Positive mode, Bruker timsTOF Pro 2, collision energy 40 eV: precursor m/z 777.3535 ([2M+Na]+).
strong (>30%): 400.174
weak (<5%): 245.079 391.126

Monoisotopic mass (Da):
377.1838
What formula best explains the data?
C20H27NO6
Connectivity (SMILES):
N(CCC(=O)O)(C(=O)COc1cccc2c1OC(C)(C)C2)C1CCOCC1
